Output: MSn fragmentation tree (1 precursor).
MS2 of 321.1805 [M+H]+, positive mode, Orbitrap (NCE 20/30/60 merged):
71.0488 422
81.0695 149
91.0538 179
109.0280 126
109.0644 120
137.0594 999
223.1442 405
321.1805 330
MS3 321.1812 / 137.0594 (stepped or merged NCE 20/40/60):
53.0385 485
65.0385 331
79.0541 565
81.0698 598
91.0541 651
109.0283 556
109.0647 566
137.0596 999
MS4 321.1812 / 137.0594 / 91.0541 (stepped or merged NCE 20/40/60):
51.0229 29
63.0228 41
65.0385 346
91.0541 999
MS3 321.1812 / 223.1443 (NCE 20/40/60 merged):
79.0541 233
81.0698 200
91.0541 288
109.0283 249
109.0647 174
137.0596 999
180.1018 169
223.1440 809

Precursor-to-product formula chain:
C17H25N2O4+, minus C9H16N2O2 gives C8H9O2+, minus CH2O2 gives C7H7+
C17H25N2O4+, minus C5H6O2 gives C12H19N2O2+
Q: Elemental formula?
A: C17H24N2O4
Q: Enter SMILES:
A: CC(C)c1ccoc1C(=O)N1CCN(C(=O)C2CCCO2)CC1
